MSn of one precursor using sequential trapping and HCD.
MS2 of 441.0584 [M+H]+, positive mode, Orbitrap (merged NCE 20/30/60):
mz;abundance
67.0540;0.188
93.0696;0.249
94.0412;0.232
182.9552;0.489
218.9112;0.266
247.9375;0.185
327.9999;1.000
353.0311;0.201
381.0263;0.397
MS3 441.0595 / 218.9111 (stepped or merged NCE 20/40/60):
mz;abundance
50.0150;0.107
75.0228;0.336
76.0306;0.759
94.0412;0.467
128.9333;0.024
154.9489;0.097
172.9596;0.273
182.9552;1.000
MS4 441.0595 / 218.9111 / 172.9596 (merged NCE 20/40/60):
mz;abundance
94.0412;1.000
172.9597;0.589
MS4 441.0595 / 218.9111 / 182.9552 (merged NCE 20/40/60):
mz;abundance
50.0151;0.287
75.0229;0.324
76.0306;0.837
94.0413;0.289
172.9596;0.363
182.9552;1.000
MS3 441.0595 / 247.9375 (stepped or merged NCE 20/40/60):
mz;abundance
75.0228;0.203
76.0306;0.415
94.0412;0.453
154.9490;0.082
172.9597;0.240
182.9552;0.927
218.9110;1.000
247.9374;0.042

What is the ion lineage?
C17H22BrN4O3S+, minus C11H18N4O gives C6H4BrO2S+
C17H22BrN4O3S+, minus C10H15N3O gives C7H7BrNO2S+
Q: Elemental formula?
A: C17H21BrN4O3S
Q: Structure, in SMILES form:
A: COCc1cn(C2CC3CCC(C2)N3S(=O)(=O)c2ccccc2Br)nn1
